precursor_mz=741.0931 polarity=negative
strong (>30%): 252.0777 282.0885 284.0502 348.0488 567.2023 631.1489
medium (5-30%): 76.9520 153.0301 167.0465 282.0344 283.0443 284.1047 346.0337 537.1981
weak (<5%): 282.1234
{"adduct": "[M+HCOO]-", "formula": "C30H28N6O6S4", "fragments": "567.2023 C30H27N6O6-, 282.0885 C15H12N3O3-, 167.0465 C7H7N2O3-, 153.0301 C6H5N2O3-, 76.9520 CHS2-", "rdbe": "20", "class": "Indoles and derivatives", "name": "Chaetocin", "smiles": "CN1C(=O)C23CC4(C56CC78SSC(CO)(C(=O)N7C5Nc5ccccc56)N(C)C8=O)c5ccccc5NC4N2C(=O)C1(CO)SS3", "instrument": "Orbitrap ID-X", "collision_energy": "NCE 20"}
